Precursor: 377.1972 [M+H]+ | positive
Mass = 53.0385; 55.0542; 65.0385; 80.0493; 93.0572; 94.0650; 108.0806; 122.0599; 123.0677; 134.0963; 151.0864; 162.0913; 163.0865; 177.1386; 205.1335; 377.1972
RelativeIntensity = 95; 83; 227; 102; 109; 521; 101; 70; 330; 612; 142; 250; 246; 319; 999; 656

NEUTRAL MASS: 376.1899
CANDIDATE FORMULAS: C22H24N4O2 (0.0 ppm), C13H26FN8O2P (-0.3 ppm), C11H29FN6O5S (-1.3 ppm), C12H30F2N6OS2 (+2.3 ppm), C12H30FN4O6P (+3.3 ppm); 35 CHNOPSFCl formulas within 5 ppm
FORMULA: C22H24N4O2
RDBE: 13
SMILES: Cn1ccc(CN2CCC(n3nc(-c4ccccc4)ccc3=O)CC2)cc1=O
INSTRUMENT: Orbitrap ID-X, MSn scans merged into one pseudo-MS2
COLLISION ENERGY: merged NCE 20/40/45/60
